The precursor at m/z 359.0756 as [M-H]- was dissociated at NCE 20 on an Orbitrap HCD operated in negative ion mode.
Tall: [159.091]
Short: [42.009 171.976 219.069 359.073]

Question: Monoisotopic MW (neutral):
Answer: 360.0827
Question: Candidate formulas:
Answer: C15H16N6OS2 (+0.5 ppm), C15H8N10O2 (-0.8 ppm), C14H18ClFN4O2S (+1.6 ppm), C19H15ClF2N2O (-3.4 ppm); 68 CHNOPSFCl formulas within 5 ppm
Question: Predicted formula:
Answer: C15H16N6OS2
Question: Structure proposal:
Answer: c1(NC(=O)CSc2nnnn2-c2c(C)cc(C)cc2C)nccs1
